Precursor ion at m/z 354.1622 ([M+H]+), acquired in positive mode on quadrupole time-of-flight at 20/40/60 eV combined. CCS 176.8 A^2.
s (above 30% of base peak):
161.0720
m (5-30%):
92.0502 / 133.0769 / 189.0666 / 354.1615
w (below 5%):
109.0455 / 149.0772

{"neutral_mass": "353.1540", "precursor_ion": "C20H21FN3O2+", "formula": "C20H20FN3O2", "smiles": "Cn1c(=O)n(CC(=O)N2CCCC2c2cccc(F)c2)c2ccccc21"}
